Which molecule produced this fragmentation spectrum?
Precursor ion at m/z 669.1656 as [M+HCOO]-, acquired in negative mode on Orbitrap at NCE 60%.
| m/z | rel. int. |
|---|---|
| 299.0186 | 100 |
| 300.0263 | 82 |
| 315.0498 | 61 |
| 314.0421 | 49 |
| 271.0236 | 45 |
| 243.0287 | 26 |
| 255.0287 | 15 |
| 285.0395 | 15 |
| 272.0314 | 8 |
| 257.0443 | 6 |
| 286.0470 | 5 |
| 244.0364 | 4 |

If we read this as [M+HCOO]-, the neutral should be 669.1656 - 44.9982 = 624.1674 Da.
Filtering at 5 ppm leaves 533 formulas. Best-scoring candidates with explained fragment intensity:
C34H27ClF2N6S -0.1 ppm, 100%
C27H26F5N6O4P +0.1 ppm, 100%
C36H24F4N2O4 +0.3 ppm, 100%
C25H32N6O9S2 +0.3 ppm, 100%
C28H32O16 -2.6 ppm, 100%
Candidate C28H32O16 preferred (-2.6 ppm, RDBE 13); candidates such as C36H24F4N2O4 achieve the same coverage only with more heteroatom kinds.
Subformula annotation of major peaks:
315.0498 C16H11O7-, loss of C13H22O11
314.0421 C16H10O7-, loss of C13H23O11
300.0263 C15H8O7-, loss of C14H25O11
299.0186 C15H7O7-, loss of C14H26O11
285.0395 C15H9O6-, loss of C14H24O12
272.0314 C14H8O6-, loss of C15H25O12
271.0236 C14H7O6-, loss of C15H26O12
257.0443 C14H9O5-, loss of C15H24O13
255.0287 C14H7O5-, loss of C15H26O13
Interpreted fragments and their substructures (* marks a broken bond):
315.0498 *Oc1c(-c2ccc(O)c(OC)c2)oc2cc(O)cc(O)c2c1=O
314.0421 *Oc1c(-c2ccc(O)c(OC)c2)oc2cc(O)cc(O)c2c1=O
300.0263 *Oc1cc(-c2oc3cc(O)cc(O)c3c(=O)c2O*)ccc1O
299.0186 *Oc1cc(-c2oc3cc(O)cc(O)c3c(=O)c2O*)ccc1O
Candidate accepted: COc1cc(-c2oc3cc(O)cc(O)c3c(=O)c2OC2OC(COC3OC(C)C(O)C(O)C3O)C(O)C(O)C2O)ccc1O, C28H32O16.
State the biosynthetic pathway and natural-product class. Shikimates and Phenylpropanoids / Flavonoids / Flavonols
